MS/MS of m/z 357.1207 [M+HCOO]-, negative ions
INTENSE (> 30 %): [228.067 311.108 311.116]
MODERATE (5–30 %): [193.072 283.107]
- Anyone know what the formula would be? C16H16N4O3
- Which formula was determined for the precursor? C17H17N4O5-
- Which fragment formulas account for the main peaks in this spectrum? 311.116 C16H15N4O3-; 228.067 C13H10NO3-; 193.072 C8H9N4O2-
- Key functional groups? amide; alcohol; benzene ring; pyrrolidine; furan
- What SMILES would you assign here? O=C(c1cc2ccccc2o1)N1CCC(O)(Cn2ccnn2)C1
- Compound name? 1-(1-benzofuran-2-carbonyl)-3-[(1H-1,2,3-triazol-1-yl)methyl]pyrrolidin-3-ol
- Instrument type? Bruker timsTOF Pro 2
- Collision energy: 20 eV
- CCS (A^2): 183.1
